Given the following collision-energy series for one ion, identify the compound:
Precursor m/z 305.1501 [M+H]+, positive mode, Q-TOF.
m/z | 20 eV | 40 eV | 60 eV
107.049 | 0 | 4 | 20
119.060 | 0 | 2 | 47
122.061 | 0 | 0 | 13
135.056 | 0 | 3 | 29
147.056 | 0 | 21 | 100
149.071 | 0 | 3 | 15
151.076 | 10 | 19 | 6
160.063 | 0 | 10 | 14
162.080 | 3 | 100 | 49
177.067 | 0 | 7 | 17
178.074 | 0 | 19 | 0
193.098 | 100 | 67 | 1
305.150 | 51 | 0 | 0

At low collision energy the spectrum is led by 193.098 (C10H13N2O2+); at high energy, 147.056 (C8H7N2O+) takes over.
{"fragments": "193.098 C10H13N2O2+, 178.074 C9H10N2O2+, 177.067 C9H9N2O2+, 162.080 C9H10N2O+, 151.076 C9H11O2+, 149.071 C8H9N2O+, 147.056 C8H7N2O+, 135.056 C7H7N2O+", "formula": "C16H20N2O4", "smiles": "COc1ccc(Cc2noc(C3CCOCC3)n2)cc1OC"}
